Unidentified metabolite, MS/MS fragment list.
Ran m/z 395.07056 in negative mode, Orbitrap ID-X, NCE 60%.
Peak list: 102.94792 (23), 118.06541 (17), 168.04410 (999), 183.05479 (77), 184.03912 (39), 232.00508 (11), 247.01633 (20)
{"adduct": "[M-H]-", "formula": "C20H16N2O5S", "smiles": "O=C1Nc2ccc(S(=O)(=O)NC(Cc3ccccc3)C(=O)O)c3cccc1c23"}
